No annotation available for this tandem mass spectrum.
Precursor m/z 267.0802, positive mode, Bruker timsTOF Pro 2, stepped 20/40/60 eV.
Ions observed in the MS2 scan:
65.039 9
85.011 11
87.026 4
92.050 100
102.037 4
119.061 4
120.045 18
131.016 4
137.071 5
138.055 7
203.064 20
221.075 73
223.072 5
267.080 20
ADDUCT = [M+H]+
FORMULA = C12H14N2O3S
SMILES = Cc1cccc(C(=O)NC2(C(=O)O)CCSC2)n1
